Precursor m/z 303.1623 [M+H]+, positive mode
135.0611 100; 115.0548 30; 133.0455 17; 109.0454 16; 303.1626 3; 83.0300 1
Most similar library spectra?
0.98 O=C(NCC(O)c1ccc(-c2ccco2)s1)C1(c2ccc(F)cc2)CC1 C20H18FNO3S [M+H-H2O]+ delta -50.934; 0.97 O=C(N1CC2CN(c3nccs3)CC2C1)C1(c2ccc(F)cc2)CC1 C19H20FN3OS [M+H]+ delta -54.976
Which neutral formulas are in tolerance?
C8H21ClF2N8 (+1.5 ppm), C16H19FN4O (+2.4 ppm), C11H25F2N2O3P (-6.8 ppm); 23 CHNOPSFCl formulas within 10 ppm
Deduce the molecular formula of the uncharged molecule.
C16H19FN4O
Fragment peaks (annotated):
135.0611 C9H8F+; 133.0455 C9H6F+; 109.0454 C7H6F+
What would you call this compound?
1-[3-(4-fluorophenyl)prop-2-en-1-yl]-3-[(1H-1,2,3-triazol-1-yl)methyl]pyrrolidin-3-ol
In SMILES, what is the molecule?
OC1(Cn2ccnn2)CCN(CC=Cc2ccc(F)cc2)C1
Instrument:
Bruker timsTOF Pro 2
Collision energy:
stepped 20/40/60 eV
Collision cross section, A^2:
175.1
